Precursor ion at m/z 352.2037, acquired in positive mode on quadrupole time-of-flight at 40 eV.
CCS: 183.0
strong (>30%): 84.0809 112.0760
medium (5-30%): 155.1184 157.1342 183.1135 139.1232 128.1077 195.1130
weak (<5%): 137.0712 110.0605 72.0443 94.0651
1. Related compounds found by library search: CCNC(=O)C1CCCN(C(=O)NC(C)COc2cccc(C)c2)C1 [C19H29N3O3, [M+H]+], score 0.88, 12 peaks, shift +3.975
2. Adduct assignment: [M+H]+
3. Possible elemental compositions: C18H26FN3O3 (+1.7 ppm), C15H31Cl2N5 (+2.2 ppm), C13H26F5N3O2 (+5.4 ppm), C13H29N5O4S (+6.8 ppm); 33 CHNOPSFCl formulas within 10 ppm
4. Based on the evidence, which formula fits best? C18H26FN3O3
5. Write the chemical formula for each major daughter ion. 195.1130 C10H15N2O2+, 157.1342 C8H17N2O+, 155.1184 C8H15N2O+, 139.1232 C8H15N2+, 137.0712 C7H9N2O+, 128.1077 C7H14NO+, 112.0760 C6H10NO+, 84.0809 C5H10N+
6. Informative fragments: 84.0809 = tetrahydropyridinium (piperidine type)
7. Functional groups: amide, urea, benzene ring, piperidine, aryl fluoride
8. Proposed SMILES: C(=O)(NCC)C1CCCN(C(=O)NC(C)COc2ccc(F)cc2)C1
